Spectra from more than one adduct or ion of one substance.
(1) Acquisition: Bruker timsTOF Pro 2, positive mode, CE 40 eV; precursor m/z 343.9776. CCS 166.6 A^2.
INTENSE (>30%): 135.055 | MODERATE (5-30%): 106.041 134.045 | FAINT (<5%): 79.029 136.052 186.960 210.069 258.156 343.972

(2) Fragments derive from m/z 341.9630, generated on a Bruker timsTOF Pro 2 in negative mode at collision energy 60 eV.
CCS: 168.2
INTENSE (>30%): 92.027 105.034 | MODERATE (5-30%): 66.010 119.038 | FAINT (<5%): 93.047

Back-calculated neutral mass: 342.9703 from 343.9776 as [M+H]+; 342.9703 from 341.9630 as [M-H]-.
Write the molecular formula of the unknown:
C11H7Cl2N5O2S
What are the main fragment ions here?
from the [M+H]+ precursor, 134.045 C5H4N5+
Proposed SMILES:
O=S(=O)(Nc1nc2ncccn2n1)c1c(Cl)cccc1Cl
Name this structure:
2,6-dichloro-N-{[1,2,4]triazolo[1,5-a]pyrimidin-2-yl}benzene-1-sulfonamide
